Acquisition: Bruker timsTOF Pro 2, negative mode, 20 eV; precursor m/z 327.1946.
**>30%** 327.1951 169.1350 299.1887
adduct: [M-H]-
formula: C17H24N6O
fragments: 169.1350 C9H17N2O-
smiles: C1CCCCN(C(C)C(=O)NCc2ccc(-c3nnn[nH]3)cc2)C1
